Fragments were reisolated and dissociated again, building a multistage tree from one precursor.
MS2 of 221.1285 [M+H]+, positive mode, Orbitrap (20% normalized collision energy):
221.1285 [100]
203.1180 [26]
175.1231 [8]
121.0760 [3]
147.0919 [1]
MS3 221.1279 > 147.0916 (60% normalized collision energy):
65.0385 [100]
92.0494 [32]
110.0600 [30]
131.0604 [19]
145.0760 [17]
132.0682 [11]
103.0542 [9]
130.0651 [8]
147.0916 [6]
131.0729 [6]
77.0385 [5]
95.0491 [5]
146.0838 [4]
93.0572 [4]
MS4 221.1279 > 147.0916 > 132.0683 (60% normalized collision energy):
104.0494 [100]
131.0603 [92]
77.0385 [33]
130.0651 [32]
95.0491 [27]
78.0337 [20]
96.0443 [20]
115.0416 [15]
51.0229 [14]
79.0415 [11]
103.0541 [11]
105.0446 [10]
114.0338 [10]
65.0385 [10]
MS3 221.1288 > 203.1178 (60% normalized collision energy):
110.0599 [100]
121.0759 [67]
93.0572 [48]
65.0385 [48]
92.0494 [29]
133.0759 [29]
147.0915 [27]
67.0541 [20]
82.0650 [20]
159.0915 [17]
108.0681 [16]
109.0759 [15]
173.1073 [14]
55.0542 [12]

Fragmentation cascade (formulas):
C12H17N2O2+ -(C3H6O2)-> C9H11N2+ -(CH3)-> C8H8N2+
C12H17N2O2+ -(H2O)-> C12H15N2O+
Empirical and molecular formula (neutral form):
C12H16N2O2
In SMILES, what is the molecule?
Cc1ccc(N2CCC(C(=O)O)CC2)nc1
